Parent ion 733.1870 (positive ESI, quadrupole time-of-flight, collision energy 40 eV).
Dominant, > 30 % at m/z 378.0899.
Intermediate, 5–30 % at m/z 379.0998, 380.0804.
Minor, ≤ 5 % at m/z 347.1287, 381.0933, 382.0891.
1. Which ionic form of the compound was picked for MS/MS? [2M+Na]+
2. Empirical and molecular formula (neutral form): C18H17N3O3S
